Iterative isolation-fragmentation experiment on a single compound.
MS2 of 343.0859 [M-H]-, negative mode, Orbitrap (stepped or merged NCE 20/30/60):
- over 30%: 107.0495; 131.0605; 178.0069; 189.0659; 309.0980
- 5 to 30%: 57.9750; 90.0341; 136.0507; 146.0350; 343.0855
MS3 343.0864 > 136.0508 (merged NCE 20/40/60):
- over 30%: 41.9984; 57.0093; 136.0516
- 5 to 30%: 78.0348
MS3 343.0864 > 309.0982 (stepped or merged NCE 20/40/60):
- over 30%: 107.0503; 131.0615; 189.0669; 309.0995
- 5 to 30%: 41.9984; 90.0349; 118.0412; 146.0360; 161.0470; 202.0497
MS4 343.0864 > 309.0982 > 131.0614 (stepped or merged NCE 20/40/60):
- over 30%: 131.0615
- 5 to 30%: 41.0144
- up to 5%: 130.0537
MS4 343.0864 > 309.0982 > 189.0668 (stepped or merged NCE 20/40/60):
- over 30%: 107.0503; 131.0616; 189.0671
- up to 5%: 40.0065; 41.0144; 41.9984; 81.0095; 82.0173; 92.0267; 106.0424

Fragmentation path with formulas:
C16H15N4O3S- -(C10H9NO2S)-> C6H6N3O-
C16H15N4O3S- -(H2S)-> C16H13N4O3-
1. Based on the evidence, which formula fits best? C16H16N4O3S
2. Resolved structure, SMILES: Cc1cccc(OCC(=O)NC(=S)NNC(=O)c2ccncc2)c1
3. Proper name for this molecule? N-[(2-isonicotinoylhydrazino)carbothioyl]-2-(3-methylphenoxy)acetamide
